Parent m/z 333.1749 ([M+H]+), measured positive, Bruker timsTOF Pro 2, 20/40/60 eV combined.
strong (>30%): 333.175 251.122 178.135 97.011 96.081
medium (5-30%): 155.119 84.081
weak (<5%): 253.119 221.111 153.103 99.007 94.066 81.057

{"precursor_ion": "C17H25N4OS+", "formula": "C17H24N4OS", "rdbe": "8", "smiles": "C1(Cn2cc(C)cn2)CCCN1CC(=O)N(C)Cc1cccs1"}
